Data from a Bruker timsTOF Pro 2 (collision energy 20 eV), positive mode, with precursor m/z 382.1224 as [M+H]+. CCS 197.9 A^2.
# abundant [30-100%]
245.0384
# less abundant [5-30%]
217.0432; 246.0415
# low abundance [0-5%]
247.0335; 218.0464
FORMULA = C20H19N3O3S
SMILES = CCOc1ccc(NC(=O)CSc2nccn(-c3ccccc3)c2=O)cc1
NAME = N-(4-ethoxyphenyl)-2-[(3-oxo-4-phenyl-3,4-dihydropyrazin-2-yl)sulfanyl]acetamide
